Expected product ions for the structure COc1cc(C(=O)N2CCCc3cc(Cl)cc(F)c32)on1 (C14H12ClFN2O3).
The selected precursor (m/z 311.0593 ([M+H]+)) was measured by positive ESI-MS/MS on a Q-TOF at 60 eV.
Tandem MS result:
120.0249	18
126.0188	26
130.0652	19
135.0483	67
148.0561	100
149.0638	71
156.0017	18
159.0480	16
170.0173	17
183.9961	32
184.0330	46
